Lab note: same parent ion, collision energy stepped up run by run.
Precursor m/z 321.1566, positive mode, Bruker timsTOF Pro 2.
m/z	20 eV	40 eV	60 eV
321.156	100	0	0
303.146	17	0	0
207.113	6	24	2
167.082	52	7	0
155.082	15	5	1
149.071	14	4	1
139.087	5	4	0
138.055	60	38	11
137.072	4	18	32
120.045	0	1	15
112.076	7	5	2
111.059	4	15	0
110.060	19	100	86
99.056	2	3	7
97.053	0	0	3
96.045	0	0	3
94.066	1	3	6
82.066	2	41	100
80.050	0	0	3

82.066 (C5H8N+) becomes the base peak at high energy, while 321.156 (C15H21N4O4+) holds that role at low energy.
1. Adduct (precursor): [M+H]+
2. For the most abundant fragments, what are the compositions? 303.146 C15H19N4O3+, 207.113 C11H15N2O2+, 167.082 C8H11N2O2+, 155.082 C7H11N2O2+, 149.071 C8H9N2O+, 138.055 C7H8NO2+, 137.072 C7H9N2O+, 120.045 C7H6NO+
3. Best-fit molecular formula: C15H20N4O4
4. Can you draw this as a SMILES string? CCc1nc(C)c(C(=O)NC2COCC2Oc2cnn(C)c2)o1
